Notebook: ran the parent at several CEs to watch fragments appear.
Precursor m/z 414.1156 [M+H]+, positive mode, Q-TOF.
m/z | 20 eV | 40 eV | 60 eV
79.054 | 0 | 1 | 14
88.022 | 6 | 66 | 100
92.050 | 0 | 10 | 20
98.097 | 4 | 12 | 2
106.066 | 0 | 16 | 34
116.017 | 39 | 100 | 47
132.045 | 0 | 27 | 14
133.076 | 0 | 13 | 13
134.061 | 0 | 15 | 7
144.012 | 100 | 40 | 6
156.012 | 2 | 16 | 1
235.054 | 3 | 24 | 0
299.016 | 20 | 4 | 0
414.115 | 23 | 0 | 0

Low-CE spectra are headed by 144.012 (C5H6NO2S+); high-CE spectra are headed by 88.022 (C3H6NS+).
1. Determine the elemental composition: C17H23N3O5S2
2. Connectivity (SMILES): CC1CN(S(=O)(=O)c2ccc(NC(=O)CN3CSCC3=O)cc2)CC(C)O1
